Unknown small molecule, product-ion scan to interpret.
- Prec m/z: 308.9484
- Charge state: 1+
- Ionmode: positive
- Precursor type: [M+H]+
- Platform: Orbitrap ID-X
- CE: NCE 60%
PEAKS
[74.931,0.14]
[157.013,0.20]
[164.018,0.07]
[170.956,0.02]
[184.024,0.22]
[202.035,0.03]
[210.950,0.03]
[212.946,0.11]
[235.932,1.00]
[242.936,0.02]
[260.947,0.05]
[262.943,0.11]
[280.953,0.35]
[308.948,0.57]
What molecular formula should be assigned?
C9H4BrF3N2O2
What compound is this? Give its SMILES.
O=C(O)c1cn2cc(Br)cc(C(F)(F)F)c2n1
